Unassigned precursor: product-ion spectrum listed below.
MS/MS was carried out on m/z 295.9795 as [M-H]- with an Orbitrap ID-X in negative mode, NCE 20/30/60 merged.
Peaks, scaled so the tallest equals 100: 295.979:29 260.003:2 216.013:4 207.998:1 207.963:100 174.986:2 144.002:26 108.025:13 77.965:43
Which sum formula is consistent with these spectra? C9H9ClFNO5S. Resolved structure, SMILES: O=C(O)C(O)CNS(=O)(=O)c1cc(F)ccc1Cl. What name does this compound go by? (2S)-3-(2-chloro-5-fluorobenzenesulfonamido)-2-hydroxypropanoic acid.
